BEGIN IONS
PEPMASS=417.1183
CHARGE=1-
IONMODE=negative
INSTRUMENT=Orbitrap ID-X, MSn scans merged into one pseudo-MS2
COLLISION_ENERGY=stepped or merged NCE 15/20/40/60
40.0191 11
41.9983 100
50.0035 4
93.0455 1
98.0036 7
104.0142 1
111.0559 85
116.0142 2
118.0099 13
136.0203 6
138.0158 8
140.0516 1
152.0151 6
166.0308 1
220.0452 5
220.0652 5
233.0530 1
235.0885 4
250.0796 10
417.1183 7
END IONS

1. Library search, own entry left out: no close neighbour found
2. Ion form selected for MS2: [M-H]-
3. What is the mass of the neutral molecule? 418.1253
4. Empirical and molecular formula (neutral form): C20H17F3N4O3
5. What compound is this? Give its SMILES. COc1ccc(NC(=O)N2CCCC2c2nc(-c3ccc(F)cc3F)no2)cc1F
